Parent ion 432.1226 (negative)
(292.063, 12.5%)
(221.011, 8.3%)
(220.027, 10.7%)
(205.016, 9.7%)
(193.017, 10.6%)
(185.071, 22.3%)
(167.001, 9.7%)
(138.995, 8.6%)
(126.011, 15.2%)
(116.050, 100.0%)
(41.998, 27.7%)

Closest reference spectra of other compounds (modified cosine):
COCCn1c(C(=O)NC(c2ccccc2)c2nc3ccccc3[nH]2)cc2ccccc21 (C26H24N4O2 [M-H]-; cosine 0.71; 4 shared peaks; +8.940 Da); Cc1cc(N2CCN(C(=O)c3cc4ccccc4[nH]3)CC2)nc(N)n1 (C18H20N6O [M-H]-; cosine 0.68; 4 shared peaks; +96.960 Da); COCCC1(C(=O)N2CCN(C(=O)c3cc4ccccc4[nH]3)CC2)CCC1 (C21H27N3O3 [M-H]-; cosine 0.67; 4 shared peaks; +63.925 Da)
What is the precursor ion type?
[M-H]-
Candidate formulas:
C19H18F3N7S (+0.5 ppm), C15H30Cl2FN5S2 (-1.1 ppm), C23H20ClN5O2 (-1.6 ppm), C26H21F2NOS (-3.0 ppm), C20H20FN3O7 (+3.1 ppm); 104 CHNOPSFCl formulas within 5 ppm
Molecular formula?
C23H20ClN5O2
Inferred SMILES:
C1CN(c2ccc(=O)n(-c3ccc(Cl)cc3)n2)CCN1C(=O)c1cc2ccccc2[nH]1
Which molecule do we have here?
2-(4-CHLOROPHENYL)-6-[4-(1H-INDOLE-2-CARBONYL)PIPERAZIN-1-YL]-2,3-DIHYDROPYRIDAZIN-3-ONE
Instrument:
Orbitrap ID-X
Which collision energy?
NCE 60%
